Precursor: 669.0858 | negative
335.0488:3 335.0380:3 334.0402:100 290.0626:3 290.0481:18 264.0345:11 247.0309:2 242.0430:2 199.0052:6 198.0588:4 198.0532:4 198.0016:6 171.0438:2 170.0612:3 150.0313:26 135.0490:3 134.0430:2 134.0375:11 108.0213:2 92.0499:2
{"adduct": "[2M-H]-", "neutral_mass": "335.0464", "formula": "C15H13NO6S", "smiles": "O1CCOc2c1cccc2S(=O)(=O)Nc1cccc(C(=O)O)c1", "instrument": "Bruker timsTOF Pro 2", "collision_energy": "60 eV", "ccs": "235.3"}
